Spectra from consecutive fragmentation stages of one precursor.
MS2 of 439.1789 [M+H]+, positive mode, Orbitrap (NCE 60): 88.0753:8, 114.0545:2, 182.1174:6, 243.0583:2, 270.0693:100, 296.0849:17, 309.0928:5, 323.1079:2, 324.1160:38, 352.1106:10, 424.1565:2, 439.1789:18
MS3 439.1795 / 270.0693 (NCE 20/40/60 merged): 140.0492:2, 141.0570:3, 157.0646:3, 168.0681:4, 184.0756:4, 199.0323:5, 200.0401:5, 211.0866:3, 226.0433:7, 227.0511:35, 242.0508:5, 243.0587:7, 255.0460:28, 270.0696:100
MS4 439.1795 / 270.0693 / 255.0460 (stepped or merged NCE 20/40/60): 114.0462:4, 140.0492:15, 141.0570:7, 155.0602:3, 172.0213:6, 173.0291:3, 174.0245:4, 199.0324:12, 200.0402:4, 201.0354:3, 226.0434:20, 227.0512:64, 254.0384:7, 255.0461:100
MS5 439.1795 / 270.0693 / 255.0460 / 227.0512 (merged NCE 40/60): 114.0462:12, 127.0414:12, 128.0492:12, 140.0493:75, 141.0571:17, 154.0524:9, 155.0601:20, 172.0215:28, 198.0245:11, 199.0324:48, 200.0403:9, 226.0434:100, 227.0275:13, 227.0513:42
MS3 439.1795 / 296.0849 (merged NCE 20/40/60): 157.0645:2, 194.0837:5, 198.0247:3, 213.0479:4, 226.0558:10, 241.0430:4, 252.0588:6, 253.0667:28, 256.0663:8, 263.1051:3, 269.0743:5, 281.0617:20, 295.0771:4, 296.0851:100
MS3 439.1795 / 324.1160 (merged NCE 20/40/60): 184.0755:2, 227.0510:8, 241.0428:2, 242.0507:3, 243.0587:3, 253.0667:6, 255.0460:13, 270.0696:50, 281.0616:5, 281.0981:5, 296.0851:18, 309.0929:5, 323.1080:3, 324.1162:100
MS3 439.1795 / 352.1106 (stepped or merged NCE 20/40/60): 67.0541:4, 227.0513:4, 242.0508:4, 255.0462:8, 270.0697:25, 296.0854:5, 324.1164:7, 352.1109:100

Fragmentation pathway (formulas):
C23H27N4O3S+, minus C9H15NO2 gives C14H12N3OS+, minus CH3 gives C13H9N3OS+, minus CO gives C12H9N3S+
C23H27N4O3S+, minus C7H13NO2 gives C16H14N3OS+
C23H27N4O3S+, minus C5H9NO2 gives C18H18N3OS+
C23H27N4O3S+, minus C4H9NO gives C19H18N3O2S+
Question: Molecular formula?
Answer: C23H26N4O3S
Question: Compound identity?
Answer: 4-{1-[5-(4-METHOXYPHENYL)-[1,3]THIAZOLO[5,4-B]PYRIDIN-2-YL]PIPERIDINE-4-CARBONYL}MORPHOLINE
Question: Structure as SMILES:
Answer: COc1ccc(-c2ccc3nc(N4CCC(C(=O)N5CCOCC5)CC4)sc3n2)cc1
